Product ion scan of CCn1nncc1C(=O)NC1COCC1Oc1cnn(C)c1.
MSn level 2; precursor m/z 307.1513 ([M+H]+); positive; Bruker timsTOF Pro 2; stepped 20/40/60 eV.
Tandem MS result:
- 30-100%: 307.1523 [C13H19N6O3+]
- 5-30%: 99.0554 [C4H7N2O+] 111.0556 [C5H7N2O+] 124.0873 [C6H10N3+] 125.0947 137.0719 [C7H9N2O+] 167.0820 [C8H11N2O2+] 210.0880 [C9H12N3O3+]
- 0-5%: 96.0445 [C5H6NO+] 96.0558 [C4H6N3+] 97.0399 [C4H5N2O+] 139.0869 [C7H11N2O+] 140.0827 [C6H10N3O+] 149.0715 [C8H9N2O+] 155.1059 184.1084 [C8H14N3O2+]
